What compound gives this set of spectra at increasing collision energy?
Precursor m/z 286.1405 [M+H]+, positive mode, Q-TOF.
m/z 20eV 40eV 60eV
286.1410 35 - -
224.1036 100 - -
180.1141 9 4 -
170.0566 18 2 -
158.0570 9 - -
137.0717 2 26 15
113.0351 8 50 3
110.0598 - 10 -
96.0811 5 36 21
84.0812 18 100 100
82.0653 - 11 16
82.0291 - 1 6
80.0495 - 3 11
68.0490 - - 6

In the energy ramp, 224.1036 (C10H14N3O3+) starts as the base peak and 84.0812 (C5H10N+) ends as it.
1. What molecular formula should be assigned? C12H19N3O5
2. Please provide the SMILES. C1C(OCCO)CCCN1C(=O)Cn1nc(C)oc1=O
